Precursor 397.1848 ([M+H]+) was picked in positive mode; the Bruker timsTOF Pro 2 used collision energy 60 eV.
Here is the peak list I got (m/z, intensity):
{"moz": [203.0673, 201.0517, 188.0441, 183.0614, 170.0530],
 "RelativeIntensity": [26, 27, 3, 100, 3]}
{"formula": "C22H22F2N4O", "smiles": "Fc1ccc(C(c2ccc(F)cc2)N2CCN(c3nnc(C4CC4)o3)CC2)cc1"}
